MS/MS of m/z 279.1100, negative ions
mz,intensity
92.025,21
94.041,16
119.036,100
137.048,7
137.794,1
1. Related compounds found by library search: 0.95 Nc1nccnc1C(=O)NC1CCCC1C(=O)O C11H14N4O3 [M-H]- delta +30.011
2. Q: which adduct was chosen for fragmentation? [M-H]-
3. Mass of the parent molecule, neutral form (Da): 280.1172
4. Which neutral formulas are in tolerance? C12H16N4O4 (+0.4 ppm), C13H17FN4S (+5.3 ppm), C10H13FN8O (-8.4 ppm), C10H15F3N4O2 (+9.2 ppm); 20 CHNOPSFCl formulas within 10 ppm
5. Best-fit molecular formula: C12H16N4O4
6. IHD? 7
7. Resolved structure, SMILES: Nc1nccnc1C(=O)NC1(CC(=O)O)CCOCC1
8. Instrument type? Bruker timsTOF Pro 2
9. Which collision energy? 60 eV
10. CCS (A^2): 177.4
